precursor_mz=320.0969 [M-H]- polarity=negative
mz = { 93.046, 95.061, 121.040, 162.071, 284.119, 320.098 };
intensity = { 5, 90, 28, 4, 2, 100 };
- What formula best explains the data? C16H17ClFN3O
- Compound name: N-{[1-(2-chloro-4-fluorophenyl)cyclopropyl]methyl}-2-(5-methyl-1H-pyrazol-3-yl)acetamide
- Which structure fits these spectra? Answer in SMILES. Cc1cc(CC(=O)NCC2(c3ccc(F)cc3Cl)CC2)n[nH]1
- Which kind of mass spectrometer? Bruker timsTOF Pro 2
- Energy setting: 20/40/60 eV combined
- Collision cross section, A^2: 170.3
